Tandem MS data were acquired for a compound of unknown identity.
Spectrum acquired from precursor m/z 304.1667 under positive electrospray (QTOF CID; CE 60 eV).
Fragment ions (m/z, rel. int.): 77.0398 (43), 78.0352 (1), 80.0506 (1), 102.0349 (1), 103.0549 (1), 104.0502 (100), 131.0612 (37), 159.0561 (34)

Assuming [M+H]+, subtracting the adduct gives 304.1667 - 1.0073 = 303.1594 Da for the neutral.
formula_candidates=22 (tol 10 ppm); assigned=C16H21N3O3; error=+3.7 ppm; rdbe=8
Fragment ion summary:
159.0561 C9H7N2O+, loss of C7H15NO2
131.0612 C8H7N2+, loss of C8H15NO3
104.0502 C7H6N+, loss of C9H16N2O3
77.0398 C6H5+, loss of C10H17N3O3; phenyl
Explained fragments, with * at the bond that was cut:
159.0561 *C(=O)c1cc(C)cc2c[nH]nc12
131.0612 *c1cc(C)cc2c[nH]nc12
Candidate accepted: Cc1cc(C(=O)N2CCCC(OCCO)C2)c2n[nH]cc2c1, C16H21N3O3.
